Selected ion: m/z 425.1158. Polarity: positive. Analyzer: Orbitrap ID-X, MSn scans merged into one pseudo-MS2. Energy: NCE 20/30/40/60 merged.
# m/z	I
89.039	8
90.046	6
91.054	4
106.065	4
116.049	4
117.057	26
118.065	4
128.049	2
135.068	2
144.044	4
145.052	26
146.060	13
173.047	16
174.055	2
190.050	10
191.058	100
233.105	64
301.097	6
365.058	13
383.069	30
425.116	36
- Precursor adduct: [M+H]+
- Elemental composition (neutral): C22H20N2O5S
- Report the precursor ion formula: C22H21N2O5S+
- What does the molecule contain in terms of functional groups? ester, aniline nitrogen, sulfonamide, benzene ring, pyridine, furan
- Inferred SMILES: Cc1oc2ccc(NS(=O)(=O)c3cccc4cccnc34)cc2c1C(=O)OC(C)C
